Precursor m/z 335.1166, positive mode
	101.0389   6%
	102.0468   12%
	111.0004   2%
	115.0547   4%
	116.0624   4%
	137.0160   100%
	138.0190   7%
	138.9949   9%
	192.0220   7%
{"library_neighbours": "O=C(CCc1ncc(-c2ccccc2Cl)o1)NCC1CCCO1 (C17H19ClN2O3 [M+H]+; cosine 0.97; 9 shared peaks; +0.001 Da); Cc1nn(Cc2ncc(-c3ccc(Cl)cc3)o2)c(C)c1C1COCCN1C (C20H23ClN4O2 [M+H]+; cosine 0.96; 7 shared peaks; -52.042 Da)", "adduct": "[M+H]+", "candidate_formulas": "C9H19N8O2PS (+1.2 ppm), C9H21Cl2FN6O2 (+1.8 ppm), C17H19ClN2O3 (+2.7 ppm); 79 CHNOPSFCl formulas within 10 ppm", "formula": "C17H19ClN2O3", "smiles": "CCC1(O)CN(C(=O)CCc2ncc(-c3ccc(Cl)cc3)o2)C1", "instrument": "Bruker timsTOF Pro 2", "collision_energy": "60 eV", "ccs": "185.3"}
